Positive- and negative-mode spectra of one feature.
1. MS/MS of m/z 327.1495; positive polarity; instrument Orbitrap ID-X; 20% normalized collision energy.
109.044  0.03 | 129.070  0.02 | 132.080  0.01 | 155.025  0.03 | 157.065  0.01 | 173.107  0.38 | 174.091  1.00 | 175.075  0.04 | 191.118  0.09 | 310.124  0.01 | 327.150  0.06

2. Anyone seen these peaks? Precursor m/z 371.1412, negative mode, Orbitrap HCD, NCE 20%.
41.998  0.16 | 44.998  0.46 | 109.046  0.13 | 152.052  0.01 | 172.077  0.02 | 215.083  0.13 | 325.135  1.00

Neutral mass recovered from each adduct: 326.1422 from 327.1495 as [M+H]+; 326.1430 from 371.1412 as [M+HCOO]-.
- Formula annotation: C19H19FN2O2
- Determine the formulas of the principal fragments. from the [M+HCOO]- precursor, 325.135 C19H18FN2O2-, 215.083 C12H11N2O2-, 109.046 C7H6F-, 41.998 CNO-
- Candidate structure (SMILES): O=C(Cc1cccc(F)c1)NC1CCC(=O)NC1c1ccccc1
